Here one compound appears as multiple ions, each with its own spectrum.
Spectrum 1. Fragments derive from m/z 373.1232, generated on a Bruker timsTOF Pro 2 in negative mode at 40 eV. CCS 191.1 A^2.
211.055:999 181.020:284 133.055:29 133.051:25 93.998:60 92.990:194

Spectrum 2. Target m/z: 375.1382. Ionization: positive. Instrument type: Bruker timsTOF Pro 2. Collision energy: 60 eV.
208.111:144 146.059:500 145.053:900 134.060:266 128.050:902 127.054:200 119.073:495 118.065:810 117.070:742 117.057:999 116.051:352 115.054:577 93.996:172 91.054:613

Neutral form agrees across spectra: 374.1305 from 373.1232 as [M-H]-, 374.1309 from 375.1382 as [M+H]+.
Composition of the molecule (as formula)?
C19H22N2O4S
What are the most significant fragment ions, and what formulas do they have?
from the [M+H]+ precursor, 145.053 C9H7NO+; 128.050 C9H6N+; 118.065 C8H8N+; 117.070 C9H9+; 117.057 C8H7N+
Best-matching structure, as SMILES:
CNS(=O)(=O)c1ccc2c(c1)CCN2C(=O)CC(O)Cc1ccccc1
